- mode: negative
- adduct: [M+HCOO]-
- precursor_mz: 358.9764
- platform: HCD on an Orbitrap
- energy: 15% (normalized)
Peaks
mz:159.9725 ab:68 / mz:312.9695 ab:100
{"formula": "C13H9Cl3N2O", "fragments": "312.9695 C13H8Cl3N2O-, 159.9725 C6H4Cl2N-", "neutral_losses": "CH2O2 (formic acid from the adduct) to 312.9695", "name": "Triclocarban", "smiles": "O=C(Nc1ccc(Cl)cc1)Nc1ccc(Cl)c(Cl)c1"}
